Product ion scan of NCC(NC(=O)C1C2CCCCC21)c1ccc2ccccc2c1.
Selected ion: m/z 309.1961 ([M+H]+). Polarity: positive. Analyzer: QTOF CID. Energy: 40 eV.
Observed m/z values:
S >30%:
170.0973 [C12H12N+], 153.0706 [C12H9+], 123.0812 [C8H11O+], 95.0862 [C7H11+]
M 5-30%:
143.0861 [C11H11+], 79.0545 [C6H7+], 67.0546 [C5H7+]
Collision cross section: 186.1
